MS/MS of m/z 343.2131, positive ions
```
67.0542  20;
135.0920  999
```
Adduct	[M+H]+
Candidate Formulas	C19H26N4O2 (+0.7 ppm), C19H34OS2 (+2.1 ppm), C17H31N2O3P (-4.1 ppm), C14H26F4N4O (+4.5 ppm), C18H31ClN2O2 (-4.6 ppm); 18 CHNOPSFCl formulas within 5 ppm
Formula	C19H26N4O2
Smiles	CCCCOc1ccc(NC(=O)NCc2cc(C3CC3)n(C)n2)cc1
Instrument	Orbitrap ID-X
Collision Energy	NCE 60%
